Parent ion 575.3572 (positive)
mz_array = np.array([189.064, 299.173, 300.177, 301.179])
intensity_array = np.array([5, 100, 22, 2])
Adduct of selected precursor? [2M+Na]+
Monoisotopic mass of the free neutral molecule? 276.1838
Provide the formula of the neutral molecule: C16H24N2O2
Which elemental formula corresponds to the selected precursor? C32H48N4NaO4+
Which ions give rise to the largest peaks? 299.173 C16H24N2NaO2+; 189.064 C8H10N2NaO2+
Double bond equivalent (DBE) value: 6
What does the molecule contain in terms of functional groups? amide
Molecular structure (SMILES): N1(C(=O)c2nc(CC)oc2C)CC2(CCC2)C1C(C)C
MS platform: Bruker timsTOF Pro 2
CE: 20/40/60 eV combined
CCS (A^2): 250.5
